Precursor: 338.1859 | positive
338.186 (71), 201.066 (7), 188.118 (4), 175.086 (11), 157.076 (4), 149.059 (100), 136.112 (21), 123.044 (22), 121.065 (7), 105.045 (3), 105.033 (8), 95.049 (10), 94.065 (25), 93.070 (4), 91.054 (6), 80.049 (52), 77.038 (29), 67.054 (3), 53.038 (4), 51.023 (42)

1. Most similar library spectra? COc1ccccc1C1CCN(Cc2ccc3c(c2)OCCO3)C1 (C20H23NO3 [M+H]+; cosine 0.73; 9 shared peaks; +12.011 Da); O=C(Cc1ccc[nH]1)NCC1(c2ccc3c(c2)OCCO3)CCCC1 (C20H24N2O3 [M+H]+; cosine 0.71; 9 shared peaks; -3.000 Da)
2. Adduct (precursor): [M+H]+
3. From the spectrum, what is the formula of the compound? C20H23N3O2
4. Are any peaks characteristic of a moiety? 77.038 = phenyl
5. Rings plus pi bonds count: 11
6. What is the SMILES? Cc1cc(=O)[nH]c2cc(NC(=O)C(CC(C)C)n3cccc3)ccc12
7. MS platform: Orbitrap ID-X, MSn scans merged into one pseudo-MS2
8. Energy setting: stepped or merged NCE 20/30/40/45/60
